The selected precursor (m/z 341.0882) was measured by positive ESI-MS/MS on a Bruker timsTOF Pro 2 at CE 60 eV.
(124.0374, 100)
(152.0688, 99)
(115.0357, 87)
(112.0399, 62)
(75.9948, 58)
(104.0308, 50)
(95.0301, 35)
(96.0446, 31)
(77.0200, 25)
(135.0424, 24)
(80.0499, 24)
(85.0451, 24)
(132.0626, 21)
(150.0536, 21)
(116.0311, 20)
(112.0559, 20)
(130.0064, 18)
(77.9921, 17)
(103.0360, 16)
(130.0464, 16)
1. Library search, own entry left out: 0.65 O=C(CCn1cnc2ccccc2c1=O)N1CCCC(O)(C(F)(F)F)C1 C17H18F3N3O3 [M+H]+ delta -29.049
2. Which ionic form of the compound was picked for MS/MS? [M+H]+
3. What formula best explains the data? C13H16ClF3N2O3
4. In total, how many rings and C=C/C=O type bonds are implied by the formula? 5
5. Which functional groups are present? amide, alcohol, piperidine, trifluoromethyl, aryl chloride
6. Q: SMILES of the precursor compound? Cc1noc(Cl)c1CCC(=O)N1CCCC(O)(C(F)(F)F)C1
